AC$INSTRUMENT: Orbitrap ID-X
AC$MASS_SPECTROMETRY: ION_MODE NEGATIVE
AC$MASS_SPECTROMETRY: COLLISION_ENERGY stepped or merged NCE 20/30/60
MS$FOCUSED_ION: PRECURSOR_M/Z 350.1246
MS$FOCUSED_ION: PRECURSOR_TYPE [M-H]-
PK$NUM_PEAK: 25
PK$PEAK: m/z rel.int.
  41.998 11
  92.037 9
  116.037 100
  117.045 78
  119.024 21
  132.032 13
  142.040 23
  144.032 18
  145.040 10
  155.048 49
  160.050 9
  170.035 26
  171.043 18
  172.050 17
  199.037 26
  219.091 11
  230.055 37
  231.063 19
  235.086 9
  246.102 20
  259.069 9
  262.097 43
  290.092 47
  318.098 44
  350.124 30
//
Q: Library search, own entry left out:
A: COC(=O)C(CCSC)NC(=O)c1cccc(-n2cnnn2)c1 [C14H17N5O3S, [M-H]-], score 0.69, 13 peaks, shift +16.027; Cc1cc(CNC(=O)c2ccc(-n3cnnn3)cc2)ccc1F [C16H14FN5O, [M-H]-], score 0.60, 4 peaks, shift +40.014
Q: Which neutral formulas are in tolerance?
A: C9H23ClFN5O6 (-0.6 ppm), C10H24ClF2N5O2S (+3.3 ppm), C18H17N5O3 (-3.6 ppm), C16H24F3NS2 (+4.7 ppm); 34 CHNOPSFCl formulas within 5 ppm
Q: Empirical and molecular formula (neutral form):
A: C18H17N5O3
Q: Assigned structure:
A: COC(=O)C(Cc1ccccc1)NC(=O)c1cccc(-n2cnnn2)c1
